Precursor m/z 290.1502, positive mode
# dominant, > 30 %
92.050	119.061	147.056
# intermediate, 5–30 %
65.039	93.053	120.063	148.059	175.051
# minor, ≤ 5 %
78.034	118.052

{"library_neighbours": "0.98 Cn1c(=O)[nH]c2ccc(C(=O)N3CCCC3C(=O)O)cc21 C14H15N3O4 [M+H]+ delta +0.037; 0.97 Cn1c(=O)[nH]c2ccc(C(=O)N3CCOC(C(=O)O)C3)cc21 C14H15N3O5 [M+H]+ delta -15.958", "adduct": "[M+H]+", "candidate_formulas": "C15H19N3O3 (+1.0 ppm), C8H19N9OS (-1.4 ppm), C10H19F4N3O2 (+5.5 ppm); 19 CHNOPSFCl formulas within 10 ppm", "formula": "C15H19N3O3", "fragments": "175.051 C9H7N2O2+, 147.056 C8H7N2O+, 119.061 C7H7N2+", "groups": "amide, benzene ring, morpholine, imidazole", "smiles": "CC1CN(C(=O)c2ccc3c(c2)[nH]c(=O)n3C)CC(C)O1", "name": "5-[(2R,6S)-2,6-dimethylmorpholine-4-carbonyl]-1-methyl-2,3-dihydro-1H-1,3-benzodiazol-2-one", "instrument": "Bruker timsTOF Pro 2", "collision_energy": "60 eV", "ccs": "171.0"}
